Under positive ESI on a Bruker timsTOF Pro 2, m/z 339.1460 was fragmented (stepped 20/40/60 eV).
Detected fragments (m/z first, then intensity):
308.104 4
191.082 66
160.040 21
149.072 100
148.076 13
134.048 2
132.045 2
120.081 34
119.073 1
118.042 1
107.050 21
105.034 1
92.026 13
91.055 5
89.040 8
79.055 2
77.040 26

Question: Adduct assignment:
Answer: [M+H]+
Question: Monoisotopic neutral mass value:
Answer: 338.1379
Question: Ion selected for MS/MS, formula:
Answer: C18H19N4O3+
Question: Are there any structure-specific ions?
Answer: 91.055 = benzyl/tropylium; 77.040 = phenyl
Question: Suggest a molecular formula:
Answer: C18H18N4O3
Question: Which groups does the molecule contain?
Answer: amide; methoxy; aniline nitrogen; benzene ring
Question: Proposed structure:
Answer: CNC(=O)c1ccc(CNc2nc(-c3cccc(OC)c3)no2)cc1
